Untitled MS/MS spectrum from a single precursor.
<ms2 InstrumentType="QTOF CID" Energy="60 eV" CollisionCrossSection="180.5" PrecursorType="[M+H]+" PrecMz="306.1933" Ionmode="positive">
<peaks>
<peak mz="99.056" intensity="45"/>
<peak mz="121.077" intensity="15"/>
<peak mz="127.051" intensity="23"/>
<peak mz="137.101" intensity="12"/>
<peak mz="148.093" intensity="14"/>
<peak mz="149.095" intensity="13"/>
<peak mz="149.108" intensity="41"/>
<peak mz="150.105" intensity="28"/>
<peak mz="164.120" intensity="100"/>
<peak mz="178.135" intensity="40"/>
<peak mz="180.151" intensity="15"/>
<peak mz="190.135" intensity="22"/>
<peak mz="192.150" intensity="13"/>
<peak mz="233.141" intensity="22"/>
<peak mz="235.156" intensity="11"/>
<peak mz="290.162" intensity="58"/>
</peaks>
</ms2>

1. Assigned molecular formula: C15H23N5O2
2. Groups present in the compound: imide; urea; pyrimidine
3. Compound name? 3-(2-{[2,6-bis(propan-2-yl)pyrimidin-4-yl]amino}ethyl)imidazolidine-2,4-dione
4. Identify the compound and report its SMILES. CC(C)c1cc(NCCN2C(=O)CNC2=O)nc(C(C)C)n1
